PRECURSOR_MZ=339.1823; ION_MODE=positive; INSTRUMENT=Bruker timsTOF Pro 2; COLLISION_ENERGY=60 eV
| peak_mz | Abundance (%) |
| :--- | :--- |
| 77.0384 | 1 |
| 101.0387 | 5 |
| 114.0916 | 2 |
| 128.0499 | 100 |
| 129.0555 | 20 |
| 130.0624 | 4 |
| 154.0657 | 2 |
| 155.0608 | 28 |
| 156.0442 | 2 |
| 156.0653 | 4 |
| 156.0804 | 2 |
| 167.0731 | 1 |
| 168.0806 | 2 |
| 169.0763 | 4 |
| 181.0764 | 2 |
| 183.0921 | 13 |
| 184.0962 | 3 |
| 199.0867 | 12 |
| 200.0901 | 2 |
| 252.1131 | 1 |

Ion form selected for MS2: [M+H]+
Which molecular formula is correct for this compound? C19H22N4O2
Compound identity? N-(2-cyanoethyl)-N-[2-(morpholin-4-yl)ethyl]isoquinoline-1-carboxamide
SMILES: c1ccc2ccnc(C(=O)N(CCC#N)CCN3CCOCC3)c2c1
